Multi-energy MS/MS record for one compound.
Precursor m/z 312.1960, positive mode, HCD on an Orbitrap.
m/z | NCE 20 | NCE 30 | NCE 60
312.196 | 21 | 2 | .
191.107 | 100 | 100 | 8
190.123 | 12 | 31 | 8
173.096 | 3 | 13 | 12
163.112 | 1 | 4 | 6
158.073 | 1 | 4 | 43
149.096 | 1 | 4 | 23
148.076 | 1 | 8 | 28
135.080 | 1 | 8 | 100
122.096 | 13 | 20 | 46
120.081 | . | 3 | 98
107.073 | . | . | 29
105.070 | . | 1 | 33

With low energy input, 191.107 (C12H15O2+) is the prominent product ion; with high energy input, 135.080 (C9H11O+) is.
Fragmented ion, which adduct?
[M+H]+
Based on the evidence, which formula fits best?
C20H25NO2
Identify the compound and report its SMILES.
COc1ccc(CCCC(=O)Nc2cc(C)ccc2C)cc1C
